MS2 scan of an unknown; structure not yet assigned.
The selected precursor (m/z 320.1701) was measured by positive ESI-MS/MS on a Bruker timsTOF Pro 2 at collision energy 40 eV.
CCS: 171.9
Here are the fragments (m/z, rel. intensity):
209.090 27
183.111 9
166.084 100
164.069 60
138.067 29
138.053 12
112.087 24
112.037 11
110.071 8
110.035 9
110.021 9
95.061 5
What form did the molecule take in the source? [M+H]+. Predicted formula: C13H20F3N5O. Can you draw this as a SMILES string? CCn1cc(NC(=O)NCC2CCN(CC(F)(F)F)C2)cn1.
